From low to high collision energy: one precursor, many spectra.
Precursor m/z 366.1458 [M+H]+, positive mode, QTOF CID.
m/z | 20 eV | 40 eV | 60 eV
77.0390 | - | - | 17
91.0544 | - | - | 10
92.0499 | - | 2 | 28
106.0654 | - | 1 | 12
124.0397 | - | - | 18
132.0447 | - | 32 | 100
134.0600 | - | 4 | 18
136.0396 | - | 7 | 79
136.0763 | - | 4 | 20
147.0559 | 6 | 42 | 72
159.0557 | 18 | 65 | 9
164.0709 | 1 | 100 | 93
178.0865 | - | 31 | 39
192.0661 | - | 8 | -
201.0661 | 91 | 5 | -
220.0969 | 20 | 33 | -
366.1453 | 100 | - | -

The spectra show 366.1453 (C20H20N3O4+) as the strongest signal at low energy, with 132.0447 (C8H6NO+) taking its place at high energy.
What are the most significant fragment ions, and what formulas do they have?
220.0969 C12H14NO3+; 201.0661 C11H9N2O2+; 178.0865 C10H12NO2+; 164.0709 C9H10NO2+; 159.0557 C9H7N2O+; 147.0559 C8H7N2O+; 136.0763 C8H10NO+; 136.0396 C7H6NO2+
Identify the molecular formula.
C20H19N3O4
Proposed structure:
O=C(CCn1ncc(=O)c2ccccc21)Nc1ccc2c(c1)OCCCO2
